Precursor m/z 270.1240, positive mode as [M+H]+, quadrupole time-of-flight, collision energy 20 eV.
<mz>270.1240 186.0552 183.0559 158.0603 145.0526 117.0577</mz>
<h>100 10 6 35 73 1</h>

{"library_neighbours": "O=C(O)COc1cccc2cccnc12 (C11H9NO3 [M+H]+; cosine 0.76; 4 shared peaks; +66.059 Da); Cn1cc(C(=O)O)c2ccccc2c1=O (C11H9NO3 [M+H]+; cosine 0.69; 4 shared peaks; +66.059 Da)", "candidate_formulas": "C15H15N3O2 (+1.1 ppm), C9H21Cl2N5 (-2.5 ppm), C10H15F4N3O (+5.9 ppm), C9H20ClN3O4 (+9.3 ppm); 20 CHNOPSFCl formulas within 10 ppm", "formula": "C15H15N3O2", "groups": "benzene ring; pyridine", "smiles": "CC(C)c1nnc(COc2cccc3cccnc23)o1", "name": "8-{[5-(propan-2-yl)-1,3,4-oxadiazol-2-yl]methoxy}quinoline"}
